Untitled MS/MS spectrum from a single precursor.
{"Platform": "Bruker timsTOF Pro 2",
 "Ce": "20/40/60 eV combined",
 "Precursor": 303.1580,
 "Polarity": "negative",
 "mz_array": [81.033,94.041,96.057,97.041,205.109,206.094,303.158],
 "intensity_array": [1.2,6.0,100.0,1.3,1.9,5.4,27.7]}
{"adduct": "[M-H]-", "formula": "C14H20N6O2", "smiles": "Cn1cc(OC2CCCC2NC(=O)Cc2cnnn2C)cn1"}
